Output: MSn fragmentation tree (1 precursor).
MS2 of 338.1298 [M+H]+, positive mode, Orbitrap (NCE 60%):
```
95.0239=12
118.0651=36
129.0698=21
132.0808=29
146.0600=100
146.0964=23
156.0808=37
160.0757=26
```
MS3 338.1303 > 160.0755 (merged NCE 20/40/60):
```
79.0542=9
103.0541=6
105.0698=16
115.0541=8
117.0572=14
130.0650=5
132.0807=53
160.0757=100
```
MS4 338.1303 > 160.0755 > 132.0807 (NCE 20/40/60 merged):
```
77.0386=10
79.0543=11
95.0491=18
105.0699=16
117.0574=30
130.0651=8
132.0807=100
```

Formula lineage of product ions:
C19H17FN3O2+ -(C9H7FN2O)-> C10H10NO+ -(CO)-> C9H10N+
Q: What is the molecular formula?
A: C19H16FN3O2
Q: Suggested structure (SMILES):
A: c12ccc(CCCc3nc(-c4ccc(F)cc4)no3)cc1CC(=O)N2
